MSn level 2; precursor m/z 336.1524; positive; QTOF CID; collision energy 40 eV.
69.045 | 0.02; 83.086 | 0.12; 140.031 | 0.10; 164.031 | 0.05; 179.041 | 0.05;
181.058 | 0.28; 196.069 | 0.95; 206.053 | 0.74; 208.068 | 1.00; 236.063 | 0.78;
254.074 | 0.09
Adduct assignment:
[M+H]+
Give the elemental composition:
C17H19F2N3O2
Can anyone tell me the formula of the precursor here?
C17H20F2N3O2+
Annotated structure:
O=C(COC1CCCCC1)Nc1cc(-c2c(F)cccc2F)[nH]n1
